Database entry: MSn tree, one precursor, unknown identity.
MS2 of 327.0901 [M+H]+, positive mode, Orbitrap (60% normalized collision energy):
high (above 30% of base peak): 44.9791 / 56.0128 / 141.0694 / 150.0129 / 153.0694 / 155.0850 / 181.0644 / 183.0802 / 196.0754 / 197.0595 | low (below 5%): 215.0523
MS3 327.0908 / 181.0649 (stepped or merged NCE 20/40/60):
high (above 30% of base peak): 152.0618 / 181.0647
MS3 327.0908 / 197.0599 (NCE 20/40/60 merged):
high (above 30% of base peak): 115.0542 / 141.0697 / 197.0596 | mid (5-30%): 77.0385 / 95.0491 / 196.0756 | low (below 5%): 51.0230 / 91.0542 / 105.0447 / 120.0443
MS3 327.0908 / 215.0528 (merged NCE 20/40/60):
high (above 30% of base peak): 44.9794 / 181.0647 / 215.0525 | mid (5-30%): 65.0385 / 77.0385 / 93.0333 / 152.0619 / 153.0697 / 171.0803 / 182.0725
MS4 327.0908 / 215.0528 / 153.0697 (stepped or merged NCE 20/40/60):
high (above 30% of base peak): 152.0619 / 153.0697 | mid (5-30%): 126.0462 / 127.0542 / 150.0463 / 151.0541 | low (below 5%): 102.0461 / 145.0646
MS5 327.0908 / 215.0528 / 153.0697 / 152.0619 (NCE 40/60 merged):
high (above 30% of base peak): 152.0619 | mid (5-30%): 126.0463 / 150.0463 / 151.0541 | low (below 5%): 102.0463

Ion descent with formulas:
C16H15N4O2S+, minus C3H6N4OS gives C13H9O+
C16H15N4O2S+, minus C3H6N4S gives C13H9O2+
C16H15N4O2S+, minus C3H4N4O gives C13H11OS+, minus CH2OS gives C12H9+, minus H gives C12H8+
1. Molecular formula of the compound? C16H14N4O2S
2. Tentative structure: c1cc(C(=O)CSc2nnnn2C)ccc1Oc1ccccc1
